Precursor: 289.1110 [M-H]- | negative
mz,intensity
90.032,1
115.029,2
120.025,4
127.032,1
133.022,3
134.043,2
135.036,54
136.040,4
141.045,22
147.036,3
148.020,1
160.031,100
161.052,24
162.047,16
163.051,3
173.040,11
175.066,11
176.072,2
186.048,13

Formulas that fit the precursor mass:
C14H15FN4O2 (+1.3 ppm), C8H17F3N4O4 (-6.6 ppm), C11H21F3O3S (+6.6 ppm), C7H20FN4O5P (+9.5 ppm); 32 CHNOPSFCl formulas within 10 ppm
Neutral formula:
C14H15FN4O2
Tentative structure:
C1C(Nc2ncnc3ccc(F)cc23)CCN1C(=O)OC
Name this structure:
methyl 3-[(6-fluoroquinazolin-4-yl)amino]pyrrolidine-1-carboxylate
MS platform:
Bruker timsTOF Pro 2
CE:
60 eV
CCS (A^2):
191.5
